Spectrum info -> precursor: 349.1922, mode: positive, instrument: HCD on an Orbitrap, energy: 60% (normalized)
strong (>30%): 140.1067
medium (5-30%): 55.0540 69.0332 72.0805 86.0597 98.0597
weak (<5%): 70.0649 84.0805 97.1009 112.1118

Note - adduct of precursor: [M+H]+. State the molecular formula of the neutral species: C19H25FN2O3. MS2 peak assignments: 140.1067 C8H14NO+, 98.0597 C5H8NO+, 86.0597 C4H8NO+. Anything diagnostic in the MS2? 72.0805 = valine immonium. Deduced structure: c1c(F)cccc1C1CN(C(=O)C(C(C)C)N2CCCC2=O)CCO1.
